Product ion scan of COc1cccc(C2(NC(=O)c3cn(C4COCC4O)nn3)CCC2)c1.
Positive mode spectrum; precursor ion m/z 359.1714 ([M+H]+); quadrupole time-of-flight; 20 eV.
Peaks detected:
over 30%: [161.0972 [C11H13O+]	199.0831 [C7H11N4O3+]]
5 to 30%: [133.0663 [C9H9O+]]
up to 5%: [85.0398	87.0452 [C4H7O2+]	171.0764]
